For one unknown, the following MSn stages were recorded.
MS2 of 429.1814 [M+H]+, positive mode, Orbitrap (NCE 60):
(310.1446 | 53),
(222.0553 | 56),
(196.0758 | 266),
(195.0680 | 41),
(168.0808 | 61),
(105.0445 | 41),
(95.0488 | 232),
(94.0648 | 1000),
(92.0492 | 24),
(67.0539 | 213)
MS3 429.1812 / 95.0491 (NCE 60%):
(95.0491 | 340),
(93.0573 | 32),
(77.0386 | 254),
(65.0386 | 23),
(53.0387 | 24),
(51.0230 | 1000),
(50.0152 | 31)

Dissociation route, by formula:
C26H25N2O4+, minus C20H18N2O3 gives C6H7O+
{"formula": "C26H24N2O4", "class": "Organooxygen compounds / Carbonyl compounds", "smiles": "O=C(Nc1ccccc1)Nc1ccc(-c2ccc(C(=O)C3CCCC3C(=O)O)cc2)cc1"}
